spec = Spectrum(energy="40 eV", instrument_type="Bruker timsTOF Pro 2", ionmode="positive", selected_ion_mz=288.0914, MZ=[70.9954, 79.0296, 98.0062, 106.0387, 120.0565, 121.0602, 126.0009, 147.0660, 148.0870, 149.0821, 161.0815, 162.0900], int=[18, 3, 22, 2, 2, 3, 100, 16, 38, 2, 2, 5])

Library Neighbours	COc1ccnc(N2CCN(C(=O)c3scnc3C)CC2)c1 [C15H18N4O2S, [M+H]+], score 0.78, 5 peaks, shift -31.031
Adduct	[M+H-CH3OH]+
Formula	C14H17N5O2S
Groups	amide; methoxy; piperazine; thiazole
Smiles	COCc1ncsc1C(=O)N1CCN(c2cnccn2)CC1
